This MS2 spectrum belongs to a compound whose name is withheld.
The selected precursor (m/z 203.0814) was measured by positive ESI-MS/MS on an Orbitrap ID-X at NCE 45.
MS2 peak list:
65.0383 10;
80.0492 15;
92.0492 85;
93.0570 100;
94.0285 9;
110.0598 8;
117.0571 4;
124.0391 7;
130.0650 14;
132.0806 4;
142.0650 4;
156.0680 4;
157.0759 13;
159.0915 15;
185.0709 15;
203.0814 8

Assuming [M+H]+, subtracting the adduct gives 203.0814 - 1.0073 = 202.0741 Da for the neutral.
A 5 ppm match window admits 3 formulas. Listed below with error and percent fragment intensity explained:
C11H10N2O2 -0.5 ppm, 100%
C8H14ClF3 +2.5 ppm, 0%
C6H11ClN6 +3.7 ppm, 68%
m/z 159.0915: C10H11N2+ (C11H10N2O2); unassigned (C6H11ClN6).
C11H10N2O2 was retained as the molecular formula: -0.5 ppm, RDBE 8, best fragment agreement.
Fragment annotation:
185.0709 C11H9N2O+, loss of water (H2O)
159.0915 C10H11N2+, loss of carbon dioxide (CO2)
157.0759 C10H9N2+, loss of formic acid (or H2O + CO) (CH2O2)
110.0598 C6H8NO+, loss of C5H3NO
94.0285 C5H4NO+, loss of C6H7NO
93.0570 C6H7N+, loss of C5H4NO2
92.0492 C6H6N+, loss of C5H5NO2
80.0492 C5H6N+, loss of C6H5NO2
65.0383 C5H5+, loss of C6H6N2O2
Verdict: O=C(O)c1cccn1Cc1cccnc1 (formula C11H10N2O2).
